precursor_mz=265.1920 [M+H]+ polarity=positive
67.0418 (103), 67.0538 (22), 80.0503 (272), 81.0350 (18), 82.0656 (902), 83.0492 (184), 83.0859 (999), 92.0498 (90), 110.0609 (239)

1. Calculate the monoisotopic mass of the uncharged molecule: 264.1838
2. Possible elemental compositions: C8H24N8S (+1.0 ppm), C14H29ClO2 (-3.3 ppm), C15H24N2O2 (+3.6 ppm); 8 CHNOPSFCl formulas within 10 ppm
3. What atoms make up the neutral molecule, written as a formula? C15H24N2O2
4. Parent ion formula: C15H25N2O2+
5. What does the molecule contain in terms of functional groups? amide, tertiary amine, furan
6. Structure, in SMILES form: CN(C)C(CNC(=O)C1CCCCC1)c1ccco1
7. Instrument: Bruker timsTOF Pro 2
8. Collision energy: 60 eV
9. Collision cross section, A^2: 164.2
